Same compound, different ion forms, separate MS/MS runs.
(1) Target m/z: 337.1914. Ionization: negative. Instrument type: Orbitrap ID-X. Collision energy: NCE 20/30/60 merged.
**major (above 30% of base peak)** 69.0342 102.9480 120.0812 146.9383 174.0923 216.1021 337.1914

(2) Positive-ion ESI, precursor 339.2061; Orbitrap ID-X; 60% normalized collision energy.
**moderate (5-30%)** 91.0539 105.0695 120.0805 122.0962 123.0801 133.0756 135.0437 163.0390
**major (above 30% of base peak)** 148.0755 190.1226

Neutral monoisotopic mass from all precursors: 338.1987 from 337.1914 as [M-H]-, 338.1988 from 339.2061 as [M+H]+.
{"formula": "C21H26N2O2", "fragments": "from the [M+H]+ precursor, 190.1226 C12H16NO+; 148.0755 C9H10NO+; 122.0962 C8H12N+; 105.0695 C8H9+; 91.0539 C7H7+", "smiles": "Cc1cccc(NC(=O)CCCC(=O)Nc2cccc(C)c2C)c1C"}
